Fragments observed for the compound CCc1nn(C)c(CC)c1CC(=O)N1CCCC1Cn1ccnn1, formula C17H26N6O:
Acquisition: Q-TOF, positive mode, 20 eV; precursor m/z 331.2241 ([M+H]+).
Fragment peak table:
# major
262.1917 [C15H24N3O+] / 331.2245 [C17H27N6O+]
# moderate
151.1234 [C9H15N2+] / 179.1181 [C10H15N2O+]
# minor
153.1138 [C7H13N4+]
CCS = 173.9
